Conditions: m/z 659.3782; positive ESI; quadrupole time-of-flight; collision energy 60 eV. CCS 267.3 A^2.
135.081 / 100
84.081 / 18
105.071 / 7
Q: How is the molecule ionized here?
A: [2M+H]+
Q: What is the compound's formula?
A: C17H23N5O2
Q: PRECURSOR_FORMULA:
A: C34H47N10O4+
Q: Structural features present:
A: amide; methoxy; secondary amine; benzene ring; piperidine
Q: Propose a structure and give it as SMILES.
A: c1ccc(C(C)NC(=O)c2cn(C3CCNCC3)nn2)c(OC)c1
